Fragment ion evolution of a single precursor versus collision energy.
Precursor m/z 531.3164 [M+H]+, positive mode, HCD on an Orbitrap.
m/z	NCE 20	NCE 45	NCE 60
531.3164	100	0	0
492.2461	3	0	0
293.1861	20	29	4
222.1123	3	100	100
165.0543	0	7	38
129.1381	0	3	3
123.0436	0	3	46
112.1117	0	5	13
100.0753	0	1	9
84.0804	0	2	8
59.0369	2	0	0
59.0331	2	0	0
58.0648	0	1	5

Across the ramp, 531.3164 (C28H43N4O6+) is the base peak at the low end and 222.1123 (C12H16NO3+) at the high end.
Fragments: 293.1861 C16H25N2O3+; 222.1123 C12H16NO3+; 165.0543 C9H9O3+; 123.0436 C7H7O2+; 112.1117 C7H14N+
Formula: C28H42N4O6
Np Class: Alkaloids > Ornithine alkaloids > Polyamines
Smiles: NCCCN(CCCCNCCCNC(=O)CCc1ccc(O)c(O)c1)C(=O)CCc1ccc(O)c(O)c1
Name: Kukoamine B
Main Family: Solanaceae
